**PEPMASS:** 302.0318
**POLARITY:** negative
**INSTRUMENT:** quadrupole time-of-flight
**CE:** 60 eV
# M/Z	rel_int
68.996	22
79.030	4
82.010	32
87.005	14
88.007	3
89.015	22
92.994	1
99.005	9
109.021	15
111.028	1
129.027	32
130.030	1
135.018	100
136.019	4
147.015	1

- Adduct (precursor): [M-H]-
- State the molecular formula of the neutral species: C12H9ClF3N3O
- Which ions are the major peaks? 135.018 C4H2F3N2-, 129.027 C5H3F2N2-, 89.015 C5HN2-
- Any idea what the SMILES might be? O=C(Cn1ccc(C(F)(F)F)n1)Nc1cccc(Cl)c1
